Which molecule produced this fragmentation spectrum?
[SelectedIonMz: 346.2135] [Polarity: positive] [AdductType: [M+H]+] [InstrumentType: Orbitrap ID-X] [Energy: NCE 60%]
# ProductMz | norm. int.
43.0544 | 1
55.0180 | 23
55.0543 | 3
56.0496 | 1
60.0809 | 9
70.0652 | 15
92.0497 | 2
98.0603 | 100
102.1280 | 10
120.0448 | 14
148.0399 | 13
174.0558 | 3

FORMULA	C19H27N3O3
SMILES	CCCN(C(=O)c1ccccc1NC(=O)C1CCCC(=O)N1)C(C)C
